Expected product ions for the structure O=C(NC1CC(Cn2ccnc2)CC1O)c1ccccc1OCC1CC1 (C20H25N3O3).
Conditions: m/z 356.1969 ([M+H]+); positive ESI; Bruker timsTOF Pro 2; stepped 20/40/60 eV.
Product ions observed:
strong (>30%): 356.197 236.176
medium (5-30%): 302.150 182.129 123.092 121.029 96.081 69.045
CCS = 191.3
